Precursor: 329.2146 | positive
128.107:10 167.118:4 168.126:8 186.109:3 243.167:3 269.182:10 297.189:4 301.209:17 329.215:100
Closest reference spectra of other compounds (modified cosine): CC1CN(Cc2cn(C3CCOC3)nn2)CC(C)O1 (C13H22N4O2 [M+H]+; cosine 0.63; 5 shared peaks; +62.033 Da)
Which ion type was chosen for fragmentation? [M+H]+
Formulas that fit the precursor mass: C16H26F2N4O (-0.4 ppm), C18H30ClFN2 (-2.5 ppm), C19H25FN4 (+3.0 ppm), C11H24N10O2 (-3.2 ppm), C13H27F3N4O2 (-3.9 ppm); 9 CHNOPSFCl formulas within 5 ppm
Give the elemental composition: C16H26F2N4O
Major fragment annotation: 297.189 C15H23F2N4+, 128.107 C7H14NO+
Which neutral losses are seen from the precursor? CH4O (methanol) to 297.189
Proposed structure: COC1CCN(Cc2cn(CCC3CCCC3(F)F)nn2)CC1
Instrument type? Orbitrap ID-X
Which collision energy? NCE 20
